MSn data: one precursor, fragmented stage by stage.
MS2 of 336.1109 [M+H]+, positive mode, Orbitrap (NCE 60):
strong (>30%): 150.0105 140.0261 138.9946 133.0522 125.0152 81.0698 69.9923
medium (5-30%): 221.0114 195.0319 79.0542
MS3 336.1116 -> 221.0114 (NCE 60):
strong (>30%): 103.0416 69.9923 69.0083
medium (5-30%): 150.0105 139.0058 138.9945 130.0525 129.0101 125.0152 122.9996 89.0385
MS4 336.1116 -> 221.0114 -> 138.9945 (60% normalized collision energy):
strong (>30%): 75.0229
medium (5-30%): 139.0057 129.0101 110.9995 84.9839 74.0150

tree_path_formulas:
C16H19ClN3O3+ -(C6H13NO)-> C10H6ClN2O2+
{"formula": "C16H18ClN3O3", "smiles": "O=C(Nc1cc(-c2cccc(Cl)c2)on1)NC1CCC(O)CC1"}
